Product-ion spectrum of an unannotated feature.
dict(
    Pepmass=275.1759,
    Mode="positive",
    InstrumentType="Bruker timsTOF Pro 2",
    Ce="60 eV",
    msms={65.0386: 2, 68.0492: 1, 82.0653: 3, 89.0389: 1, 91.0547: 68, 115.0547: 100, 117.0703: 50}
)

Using [M+H]+, the arithmetic 275.1759 - 1.0073 gives 274.1686 Da for M.
My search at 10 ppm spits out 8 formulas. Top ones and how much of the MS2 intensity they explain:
C9H22N8S -0.7 ppm, 33%
C16H22N2O2 +1.8 ppm, 100%
C13H23FN2O3 -2.4 ppm, 3%
C11H23ClN6 +4.9 ppm, 3%
C9H19FN8O +7.4 ppm, 33%
Consensus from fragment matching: C16H22N2O2 (+1.8 ppm error, RDBE 7).
Given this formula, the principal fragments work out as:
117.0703 C9H9+, loss of C7H14N2O2
115.0547 C9H7+, loss of C7H16N2O2
91.0547 C7H7+, loss of C9H16N2O2; benzyl/tropylium
82.0653 C5H8N+, loss of C11H15NO2
Compound: NC(=O)CC1CCN(Cc2cccc3c2CCOC3)C1; Formula: C16H22N2O2
